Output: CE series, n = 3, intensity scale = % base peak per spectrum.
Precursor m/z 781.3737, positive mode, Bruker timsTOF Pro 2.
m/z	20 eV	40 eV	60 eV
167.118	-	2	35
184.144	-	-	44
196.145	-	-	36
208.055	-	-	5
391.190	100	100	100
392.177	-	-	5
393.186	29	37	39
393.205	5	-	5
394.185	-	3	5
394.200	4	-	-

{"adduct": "[2M+H]+", "formula": "C20H27ClN4O2", "smiles": "O=C(NCCN1CC2CCCCN2C1=O)C1CNCC1c1ccc(Cl)cc1"}
